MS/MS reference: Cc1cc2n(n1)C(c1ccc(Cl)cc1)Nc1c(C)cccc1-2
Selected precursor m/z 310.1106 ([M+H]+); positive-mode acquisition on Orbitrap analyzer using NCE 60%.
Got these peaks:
intense, > 30 %: [198.103 [C12H12N3+]	184.087 [C11H10N3+]	171.092 [C11H11N2+]	125.015 [C7H6Cl+]]
moderate, 5–30 %: [257.108 [C18H13N2+]	207.104	185.095 [C11H11N3+]	183.079 [C11H9N3+]	172.100 [C11H12N2+]	157.076 [C10H9N2+]	154.065 [C11H8N+]	130.065]
